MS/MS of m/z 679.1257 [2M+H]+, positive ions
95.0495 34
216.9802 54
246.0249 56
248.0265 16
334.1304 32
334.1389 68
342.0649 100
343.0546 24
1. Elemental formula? C14H18BrN3O2
2. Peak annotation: 95.0495 C6H7O+
3. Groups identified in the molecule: amide, furan, pyrazole, aryl bromide
4. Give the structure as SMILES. Brc1c(C(C)C)n[nH]c1C(=O)N(C)C(C)c1ccco1
5. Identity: 4-bromo-N-[1-(furan-2-yl)ethyl]-N-methyl-3-(propan-2-yl)-1H-pyrazole-5-carboxamide
6. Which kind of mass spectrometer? Bruker timsTOF Pro 2
7. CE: 20/40/60 eV combined
8. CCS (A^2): 234.4
